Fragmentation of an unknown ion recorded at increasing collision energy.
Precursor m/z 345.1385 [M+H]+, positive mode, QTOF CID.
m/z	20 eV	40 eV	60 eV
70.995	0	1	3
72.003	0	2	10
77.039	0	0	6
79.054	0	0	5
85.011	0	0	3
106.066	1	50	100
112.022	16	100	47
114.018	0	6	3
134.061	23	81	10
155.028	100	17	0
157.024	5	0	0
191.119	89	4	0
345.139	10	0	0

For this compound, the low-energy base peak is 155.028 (C6H7N2OS+) and the high-energy base peak is 106.066 (C7H8N+).
Top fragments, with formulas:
191.119 C11H15N2O+, 155.028 C6H7N2OS+, 134.061 C8H8NO+, 112.022 C5H6NS+, 106.066 C7H8N+
Chemical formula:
C17H20N4O2S
Identified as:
4-[(1-cyclopropyl{[(4-methyl-1,3-thiazol-2-yl)methyl]carbamoyl}amino)methyl]benzamide
Putative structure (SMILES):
Cc1csc(CNC(=O)N(Cc2ccc(C(N)=O)cc2)C2CC2)n1
